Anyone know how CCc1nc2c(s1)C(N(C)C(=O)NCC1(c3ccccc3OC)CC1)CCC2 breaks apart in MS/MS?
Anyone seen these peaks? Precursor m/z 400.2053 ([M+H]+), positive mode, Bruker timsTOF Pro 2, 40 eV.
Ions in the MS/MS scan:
m/z | intensidade [%]
166.070 | 100
197.112 | 40
400.206 | 21
140.054 | 16
161.097 | 11
111.027 | 11
70.066 | 11
178.123 | 9
168.071 | 9
133.066 | 4
105.071 | 4
128.054 | 4
195.096 | 4
142.070 | 4
85.011 | 3
199.109 | 3
146.074 | 2
Ion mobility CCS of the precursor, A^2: 197.1
